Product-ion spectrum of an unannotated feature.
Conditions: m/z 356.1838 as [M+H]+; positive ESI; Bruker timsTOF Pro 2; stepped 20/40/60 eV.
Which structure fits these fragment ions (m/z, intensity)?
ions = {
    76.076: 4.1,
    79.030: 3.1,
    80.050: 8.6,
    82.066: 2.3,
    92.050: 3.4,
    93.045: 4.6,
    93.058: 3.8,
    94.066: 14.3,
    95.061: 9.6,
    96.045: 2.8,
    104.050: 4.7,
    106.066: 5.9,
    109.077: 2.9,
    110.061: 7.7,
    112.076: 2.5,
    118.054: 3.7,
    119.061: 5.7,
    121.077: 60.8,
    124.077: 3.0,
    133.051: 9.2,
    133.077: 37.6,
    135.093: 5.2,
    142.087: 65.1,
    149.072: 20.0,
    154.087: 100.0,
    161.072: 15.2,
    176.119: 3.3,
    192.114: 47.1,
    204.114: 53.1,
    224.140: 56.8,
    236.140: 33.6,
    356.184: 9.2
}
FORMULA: C17H21N7O2
SMILES: COCCN1C(=O)CC(CNc2nccnc2C#N)C1c1cnn(C)c1
